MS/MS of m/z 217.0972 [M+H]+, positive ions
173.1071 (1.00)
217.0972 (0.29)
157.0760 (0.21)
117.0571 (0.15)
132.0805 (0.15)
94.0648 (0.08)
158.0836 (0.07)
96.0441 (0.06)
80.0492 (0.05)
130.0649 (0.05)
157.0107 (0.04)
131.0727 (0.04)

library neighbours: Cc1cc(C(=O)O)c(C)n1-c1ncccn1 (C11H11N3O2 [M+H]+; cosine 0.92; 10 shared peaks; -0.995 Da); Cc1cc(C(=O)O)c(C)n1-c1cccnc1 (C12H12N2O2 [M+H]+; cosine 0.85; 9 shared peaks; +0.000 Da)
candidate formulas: C12H12N2O2 (+0.2 ppm), C9H16ClF3 (+3.1 ppm), C7H15F3N2S (-4.1 ppm), C7H13ClN6 (+4.2 ppm)
formula: C12H12N2O2
fragments: 173.1071 C11H13N2+; 157.0760 C10H9N2+; 94.0648 C6H8N+
smiles: Cc1cc(C(=O)O)c(C)n1-c1ccccn1
name: 2,5-dimethyl-1-(pyridin-2-yl)-1H-pyrrole-3-carboxylic acid
instrument: Orbitrap ID-X
collision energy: NCE 20/30/45/60 merged
